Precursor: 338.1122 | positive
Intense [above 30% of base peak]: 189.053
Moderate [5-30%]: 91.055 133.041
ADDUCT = [M+H]+
CANDIDATE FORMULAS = C8H16ClF4N7O (+2.4 ppm), C16H14F3N3O2 (+3.3 ppm), C21H14F3N (-8.6 ppm); 71 CHNOPSFCl formulas within 10 ppm
FORMULA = C16H14F3N3O2
PRECURSOR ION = C16H15F3N3O2+
FRAGMENTS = 189.053 C9H8F3O+
SMILES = Cn1cc(C#N)cc1C(=O)NCc1cccc(OCC(F)(F)F)c1
INSTRUMENT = Bruker timsTOF Pro 2
COLLISION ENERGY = 40 eV
CCS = 180.6
